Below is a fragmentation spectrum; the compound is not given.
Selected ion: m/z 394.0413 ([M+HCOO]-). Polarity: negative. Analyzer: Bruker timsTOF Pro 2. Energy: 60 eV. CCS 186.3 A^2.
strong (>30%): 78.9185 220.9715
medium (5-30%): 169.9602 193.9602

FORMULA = C15H16BrN3O2
SMILES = c1nn(-c2ccc(Br)cc2)cc1C(=O)NCC1CCOC1
